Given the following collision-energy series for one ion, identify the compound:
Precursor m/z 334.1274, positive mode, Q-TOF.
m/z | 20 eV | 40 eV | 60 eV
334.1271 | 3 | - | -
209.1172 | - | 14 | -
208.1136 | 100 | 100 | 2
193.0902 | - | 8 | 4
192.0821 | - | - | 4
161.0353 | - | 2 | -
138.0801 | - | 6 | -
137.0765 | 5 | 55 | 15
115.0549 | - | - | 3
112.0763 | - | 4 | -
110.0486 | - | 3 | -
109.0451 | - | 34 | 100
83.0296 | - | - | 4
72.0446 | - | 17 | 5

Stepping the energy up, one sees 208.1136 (C12H15FNO+) lose its lead to 109.0451 (C7H6F+).
Give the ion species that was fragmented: [M+H]+. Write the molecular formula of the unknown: C18H20FNO2S. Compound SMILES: c1ccccc1S(=O)CCNC(=O)C(C)(C)c1ccccc1F.
